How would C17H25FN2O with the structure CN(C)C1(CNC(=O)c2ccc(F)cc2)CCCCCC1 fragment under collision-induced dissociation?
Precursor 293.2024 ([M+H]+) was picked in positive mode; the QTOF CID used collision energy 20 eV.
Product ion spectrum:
109.1020 [4] C8H13+
123.0248 [16] C7H4FO+
140.0514 [7] C7H7FNO+
152.0512 [8] C8H7FNO+
248.1451 [100] C15H19FNO+
293.2032 [30] C17H26FN2O+
